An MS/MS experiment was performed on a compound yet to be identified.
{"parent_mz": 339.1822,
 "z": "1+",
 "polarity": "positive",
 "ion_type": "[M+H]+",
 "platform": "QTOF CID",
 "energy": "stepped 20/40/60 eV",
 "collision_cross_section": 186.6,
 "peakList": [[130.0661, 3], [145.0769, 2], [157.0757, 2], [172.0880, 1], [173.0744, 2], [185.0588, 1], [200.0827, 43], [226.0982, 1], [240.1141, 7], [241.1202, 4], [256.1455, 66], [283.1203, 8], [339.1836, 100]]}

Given [M+H]+, one obtains M = 339.1822 - 1.0073 = 338.1749 Da.
Candidates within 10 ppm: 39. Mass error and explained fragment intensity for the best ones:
C19H22N4O2 +1.9 ppm, 95%
C12H19FN10O +6.5 ppm, 95%
C17H21F3N4 +9.1 ppm, 92%
C15H18N10 +9.9 ppm, 92%
Same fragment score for C19H22N4O2 and C12H19FN10O; reported formula C19H22N4O2 (error +1.9 ppm, RDBE 11).
MS2 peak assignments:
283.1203 C15H15N4O2+, loss of butene (C4H8)
256.1455 C15H18N3O+, loss of C4H5NO
240.1141 C14H14N3O+, loss of C5H9NO
200.0827 C11H10N3O+, loss of C8H13NO
Bond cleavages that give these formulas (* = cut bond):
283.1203 *c1nn(-c2ccccc2)c(NC(=O)c2cc(C)on2)c1C
256.1455 *C(=O)Nc1c(C)c(C(C)(C)C)nn1-c1ccccc1
200.0827 *C(=O)Nc1c(C)c(*)nn1-c1ccccc1
Final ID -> Cc1cc(C(=O)Nc2c(C)c(C(C)(C)C)nn2-c2ccccc2)no1 | C19H22N4O2
